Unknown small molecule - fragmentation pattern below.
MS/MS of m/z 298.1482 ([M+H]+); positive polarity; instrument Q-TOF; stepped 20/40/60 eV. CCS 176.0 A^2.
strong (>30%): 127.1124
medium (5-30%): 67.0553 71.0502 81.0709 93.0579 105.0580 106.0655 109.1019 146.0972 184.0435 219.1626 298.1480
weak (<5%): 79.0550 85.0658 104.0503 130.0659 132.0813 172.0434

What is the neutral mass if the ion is [M+H]+? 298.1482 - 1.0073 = 297.1409 Da.
The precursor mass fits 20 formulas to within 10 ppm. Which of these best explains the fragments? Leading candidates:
C13H17F2N5O +2.7 ppm, 84%
C15H23NO3S +3.6 ppm, 90%
C9H24N5O2PS +7.0 ppm, 69%
C12H19N5O4 -9.4 ppm, 71%
C15H23NO3S explains m/z 219.1626 as C14H21NO+, a fragment for which C13H17F2N5O has no subformula.
Fragment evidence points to C15H23NO3S; deviation +3.6 ppm, 5 rings plus double bonds.
Product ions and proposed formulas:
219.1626 C14H21NO+, loss of CH3O2S
184.0435 C8H10NO2S+, loss of C7H14O
127.1124 C8H15O+, loss of C7H9NO2S
109.1019 C8H13+, loss of C7H11NO3S
105.0580 C7H7N+, loss of C8H17O3S
Fragment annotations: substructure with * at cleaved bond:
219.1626 *c1ccc(NCCCC2CCCCO2)cc1
184.0435 *CNc1ccc(S(C)(=O)=O)cc1
127.1124 *CCCC1CCCCO1
105.0580 *CNc1ccc(*)cc1
These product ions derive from CS(=O)(=O)c1ccc(NCCCC2CCCCO2)cc1, molecular formula C15H23NO3S.
